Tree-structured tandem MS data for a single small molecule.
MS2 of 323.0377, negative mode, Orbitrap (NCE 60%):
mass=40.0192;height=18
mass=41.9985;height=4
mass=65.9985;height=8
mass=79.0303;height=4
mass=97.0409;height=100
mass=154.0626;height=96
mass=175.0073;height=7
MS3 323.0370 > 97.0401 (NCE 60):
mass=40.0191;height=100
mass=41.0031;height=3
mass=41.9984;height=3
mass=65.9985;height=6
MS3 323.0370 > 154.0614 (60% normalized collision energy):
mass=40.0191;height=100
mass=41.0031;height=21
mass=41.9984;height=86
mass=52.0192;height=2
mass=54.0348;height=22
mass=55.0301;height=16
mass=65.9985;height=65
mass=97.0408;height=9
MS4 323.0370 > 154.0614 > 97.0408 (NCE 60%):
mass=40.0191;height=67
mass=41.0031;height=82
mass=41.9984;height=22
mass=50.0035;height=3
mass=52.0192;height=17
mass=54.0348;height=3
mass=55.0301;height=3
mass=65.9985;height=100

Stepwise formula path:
C13H12ClN4O2S- -(C9H7ClN2OS)-> C4H5N2O-
C13H12ClN4O2S- -(C7H4ClNS)-> C6H8N3O2- -(C2H3NO)-> C4H5N2O-
ADDUCT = [M-H]-
FORMULA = C13H13ClN4O2S
SMILES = Cn1c(NC(=S)Nc2ccc(Cl)cc2)cc(=O)n(C)c1=O
